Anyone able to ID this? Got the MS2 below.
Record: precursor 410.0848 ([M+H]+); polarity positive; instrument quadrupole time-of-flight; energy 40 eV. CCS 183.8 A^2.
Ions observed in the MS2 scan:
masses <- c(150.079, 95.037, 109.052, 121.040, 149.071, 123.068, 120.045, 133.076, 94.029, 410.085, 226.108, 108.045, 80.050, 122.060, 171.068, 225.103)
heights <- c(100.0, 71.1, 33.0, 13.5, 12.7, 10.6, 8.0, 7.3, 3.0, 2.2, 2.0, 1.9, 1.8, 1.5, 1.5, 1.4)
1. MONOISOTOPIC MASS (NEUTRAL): 409.0766
2. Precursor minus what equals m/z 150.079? C9H10NO4S2
3. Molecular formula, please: C17H19N3O5S2
4. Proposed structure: CC1CN(S(=O)(=O)c2cccc(S(=O)(=O)NC3CC3)c2)c2cccnc2O1
